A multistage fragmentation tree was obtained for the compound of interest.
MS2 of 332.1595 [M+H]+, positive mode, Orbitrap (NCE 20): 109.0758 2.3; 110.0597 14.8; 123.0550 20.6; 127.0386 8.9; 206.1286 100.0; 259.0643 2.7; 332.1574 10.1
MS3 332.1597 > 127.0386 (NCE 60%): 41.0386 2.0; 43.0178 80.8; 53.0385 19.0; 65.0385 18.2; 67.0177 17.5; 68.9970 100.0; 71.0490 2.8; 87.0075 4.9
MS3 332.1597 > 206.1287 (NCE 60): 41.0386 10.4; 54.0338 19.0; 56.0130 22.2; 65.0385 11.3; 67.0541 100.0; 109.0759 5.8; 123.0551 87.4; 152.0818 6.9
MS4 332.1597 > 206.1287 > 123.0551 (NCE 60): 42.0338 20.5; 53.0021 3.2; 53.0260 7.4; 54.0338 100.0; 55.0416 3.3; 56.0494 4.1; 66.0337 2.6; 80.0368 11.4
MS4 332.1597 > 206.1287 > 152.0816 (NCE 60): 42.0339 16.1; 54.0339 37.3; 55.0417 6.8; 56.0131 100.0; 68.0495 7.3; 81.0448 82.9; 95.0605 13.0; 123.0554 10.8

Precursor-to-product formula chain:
C17H22N3O4+ -(C11H15N3O)-> C6H7O3+
C17H22N3O4+ -(C6H6O3)-> C11H16N3O+ -(C5H9N)-> C6H7N2O+
C17H22N3O4+ -(C6H6O3)-> C11H16N3O+ -(C4H6)-> C7H10N3O+
Top-ranked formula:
C17H21N3O4
2D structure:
Cc1cc(C(=O)N2CCC(Oc3cc(C)oc(=O)c3)CC2)n(C)n1
